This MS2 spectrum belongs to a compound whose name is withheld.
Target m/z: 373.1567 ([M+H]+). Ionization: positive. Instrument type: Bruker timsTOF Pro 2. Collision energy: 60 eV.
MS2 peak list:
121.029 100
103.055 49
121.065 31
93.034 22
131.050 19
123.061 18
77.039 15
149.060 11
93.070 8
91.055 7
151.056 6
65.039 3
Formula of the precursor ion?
C20H22FN2O4+
Composition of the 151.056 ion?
C9H8FO+
Neutral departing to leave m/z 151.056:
C11H14N2O3
Formula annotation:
C20H21FN2O4
Which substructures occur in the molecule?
amide; benzene ring; aryl fluoride
What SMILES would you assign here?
CCOc1ccccc1C(=O)NCC(=O)NC1CCOc2c(F)cccc21
